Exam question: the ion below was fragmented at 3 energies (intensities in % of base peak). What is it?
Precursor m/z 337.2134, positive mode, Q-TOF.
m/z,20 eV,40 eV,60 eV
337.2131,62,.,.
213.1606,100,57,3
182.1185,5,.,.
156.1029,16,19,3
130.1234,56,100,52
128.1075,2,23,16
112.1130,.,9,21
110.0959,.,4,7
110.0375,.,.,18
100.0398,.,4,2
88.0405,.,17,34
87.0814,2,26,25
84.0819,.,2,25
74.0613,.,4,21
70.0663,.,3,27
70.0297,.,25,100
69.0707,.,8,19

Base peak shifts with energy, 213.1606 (C11H21N2O2+) first, then 70.0297 (C3H4NO+) at the top of the ramp.
- Precursor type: [M+H]+
- Key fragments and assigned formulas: 213.1606 C11H21N2O2+, 156.1029 C8H14NO2+, 130.1234 C7H16NO+, 128.1075 C7H14NO+, 112.1130 C7H14N+, 110.0375 C6H6O2+, 88.0405 C3H6NO2+, 87.0814 C5H11O+
- Based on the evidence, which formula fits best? C18H28N2O4
- What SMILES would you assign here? CCC1(C)CN(C(=O)NCC(C)Oc2ccc(OC)cc2)CCO1
